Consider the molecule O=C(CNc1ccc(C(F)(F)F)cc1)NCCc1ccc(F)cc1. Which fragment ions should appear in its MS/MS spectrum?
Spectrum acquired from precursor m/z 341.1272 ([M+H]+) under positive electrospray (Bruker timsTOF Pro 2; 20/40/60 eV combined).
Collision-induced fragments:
#1 77.039,3 (C6H5+)
#2 103.054,10 (C8H7+)
#3 123.061,32 (C8H8F+)
#4 127.036,8 (C7H5F2+)
#5 140.088,23
#6 145.026,8 (C7H4F3+)
#7 154.047,3
#8 174.053,100
#9 201.067,5
#10 341.128,10 (C17H17F4N2O+)
